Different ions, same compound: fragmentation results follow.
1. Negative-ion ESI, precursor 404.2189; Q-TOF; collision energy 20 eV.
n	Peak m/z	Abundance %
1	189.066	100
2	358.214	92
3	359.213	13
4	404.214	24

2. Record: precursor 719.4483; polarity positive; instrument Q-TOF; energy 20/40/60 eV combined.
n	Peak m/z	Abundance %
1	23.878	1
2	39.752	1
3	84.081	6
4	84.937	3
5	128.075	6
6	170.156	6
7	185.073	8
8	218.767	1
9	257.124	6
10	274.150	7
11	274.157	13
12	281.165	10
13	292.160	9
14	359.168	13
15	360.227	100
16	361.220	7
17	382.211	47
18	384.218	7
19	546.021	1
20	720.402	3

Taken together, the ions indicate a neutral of 359.2207 from 404.2189 as [M+HCOO]-; 359.2205 from 719.4483 as [2M+H]+.
1. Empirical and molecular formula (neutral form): C20H29N3O3
2. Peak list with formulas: from the [2M+H]+ precursor, 360.227 C20H30N3O3+, 281.165 C18H21N2O+, 274.157 C15H20N3O2+, 170.156 C10H20NO+, 84.081 C5H10N+
3. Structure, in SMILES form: NC(=O)c1cccc(CCNC(=O)N2CCC(OC3CCCC3)CC2)c1
